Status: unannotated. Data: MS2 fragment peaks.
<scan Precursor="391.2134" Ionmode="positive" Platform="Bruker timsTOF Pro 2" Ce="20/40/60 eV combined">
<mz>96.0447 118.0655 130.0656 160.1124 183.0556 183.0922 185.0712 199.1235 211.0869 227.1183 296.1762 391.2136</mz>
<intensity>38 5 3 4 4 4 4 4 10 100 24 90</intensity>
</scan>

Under [M+H]+, neutral M equals 391.2134 - 1.0073 = 390.2061 Da.
Candidates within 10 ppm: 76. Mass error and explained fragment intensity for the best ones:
C23H26N4O2 +1.4 ppm, 100%
C20H27FN4O3 -1.5 ppm, 100%
C21H31N2O3P -2.8 ppm, 88%
Equal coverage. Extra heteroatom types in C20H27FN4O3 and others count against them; C23H26N4O2 stands (+1.4 ppm, RDBE 13).
Fragment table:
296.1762 C18H22N3O+, loss of C5H5NO
227.1183 C14H15N2O+, loss of C9H12N2O
211.0869 C13H11N2O+, loss of C10H16N2O
183.0922 C12H11N2+, loss of C11H16N2O2
183.0556 C11H7N2O+, loss of C12H20N2O
118.0655 C8H8N+, loss of C15H19N3O2
96.0447 C5H6NO+, loss of C18H21N3O
Substructure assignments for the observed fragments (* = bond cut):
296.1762 *C1CCN(C(=O)c2cnn(-c3ccccc3C)c2C(C)C)C1
227.1183 *C(=O)c1cnn(-c2ccccc2C)c1C(C)C
183.0556 *C(=O)c1cnn(-c2ccccc2C)c1*
96.0447 *Oc1cccnc1
Conclusion: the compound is Cc1ccccc1-n1ncc(C(=O)N2CCC(Oc3cccnc3)C2)c1C(C)C, formula C23H26N4O2.
